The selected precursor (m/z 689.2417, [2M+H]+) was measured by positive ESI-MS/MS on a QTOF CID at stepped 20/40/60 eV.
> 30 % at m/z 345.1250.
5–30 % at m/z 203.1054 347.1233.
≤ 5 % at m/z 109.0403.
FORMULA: C16H19F3N2OS
